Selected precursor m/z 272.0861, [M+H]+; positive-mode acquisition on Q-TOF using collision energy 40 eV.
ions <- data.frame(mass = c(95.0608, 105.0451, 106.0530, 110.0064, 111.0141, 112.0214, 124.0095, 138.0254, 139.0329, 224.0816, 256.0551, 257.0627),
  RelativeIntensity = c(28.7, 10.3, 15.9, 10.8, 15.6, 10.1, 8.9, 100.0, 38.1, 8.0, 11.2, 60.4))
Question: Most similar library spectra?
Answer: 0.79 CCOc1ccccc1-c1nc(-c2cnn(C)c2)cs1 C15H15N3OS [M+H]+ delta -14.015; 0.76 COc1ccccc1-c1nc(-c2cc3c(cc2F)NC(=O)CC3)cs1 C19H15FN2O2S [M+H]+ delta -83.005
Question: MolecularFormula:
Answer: C14H13N3OS
Question: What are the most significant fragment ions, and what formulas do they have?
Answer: 257.0627 C13H11N3OS+, 256.0551 C13H10N3OS+
Question: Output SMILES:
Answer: COc1ccccc1-c1nc(-c2cnn(C)c2)cs1
